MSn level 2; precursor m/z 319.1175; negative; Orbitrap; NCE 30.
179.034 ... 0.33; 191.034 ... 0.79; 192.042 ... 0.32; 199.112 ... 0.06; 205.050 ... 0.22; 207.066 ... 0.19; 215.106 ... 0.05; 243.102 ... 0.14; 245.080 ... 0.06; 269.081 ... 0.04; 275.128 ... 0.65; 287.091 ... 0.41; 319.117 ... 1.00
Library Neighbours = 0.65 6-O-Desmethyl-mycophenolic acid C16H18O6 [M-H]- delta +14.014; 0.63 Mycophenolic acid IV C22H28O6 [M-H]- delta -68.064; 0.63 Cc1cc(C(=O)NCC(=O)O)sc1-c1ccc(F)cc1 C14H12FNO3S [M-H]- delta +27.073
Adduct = [M-H]-
Neutral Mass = 320.1260
Formula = C17H20O6
Fragments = 287.091 C16H15O5-, 275.128 C16H19O4-, 243.102 C15H15O3-, 207.066 C11H11O4-, 205.050 C11H9O4-, 192.042 C10H8O4-, 191.034 C10H7O4-, 179.034 C9H7O4-
Rdbe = 8
Class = Organoheterocyclic compounds > Isocoumarans > Isobenzofuranones
Np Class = Polyketides; Cyclic polyketides; Phthalide derivatives
Name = mycophenolic acid
Smiles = COc1c(C)c2c(c(O)c1CC=C(C)CCC(=O)O)C(=O)OC2
Main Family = Trichocomaceae
